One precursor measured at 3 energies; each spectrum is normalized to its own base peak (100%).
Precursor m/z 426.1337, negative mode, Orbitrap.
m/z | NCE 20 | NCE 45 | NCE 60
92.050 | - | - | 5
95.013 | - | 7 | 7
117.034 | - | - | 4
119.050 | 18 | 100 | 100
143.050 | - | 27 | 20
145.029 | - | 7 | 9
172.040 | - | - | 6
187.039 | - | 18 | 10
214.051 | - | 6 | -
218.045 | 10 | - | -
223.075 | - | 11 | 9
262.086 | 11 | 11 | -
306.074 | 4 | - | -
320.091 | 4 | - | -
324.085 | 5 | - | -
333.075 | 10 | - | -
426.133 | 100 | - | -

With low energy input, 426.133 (C26H20NO5-) is the prominent product ion; with high energy input, 119.050 (C8H7O-) is.
Question: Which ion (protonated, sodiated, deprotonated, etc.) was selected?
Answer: [M-H]-
Question: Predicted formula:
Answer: C26H21NO5
Question: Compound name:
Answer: CMC2.24
Question: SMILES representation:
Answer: O=C(C=Cc1ccc(O)cc1)C(C(=O)C=Cc1ccc(O)cc1)C(=O)Nc1ccccc1
